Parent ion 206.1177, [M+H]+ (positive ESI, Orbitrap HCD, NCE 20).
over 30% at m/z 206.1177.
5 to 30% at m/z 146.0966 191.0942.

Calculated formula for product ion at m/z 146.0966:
C10H12N+
Which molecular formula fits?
C12H15NO2
Annotated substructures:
carboxylic acid, aniline nitrogen, benzene ring
SMILES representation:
c1cc(C2(C(=O)O)CC2)ccc1N(C)C
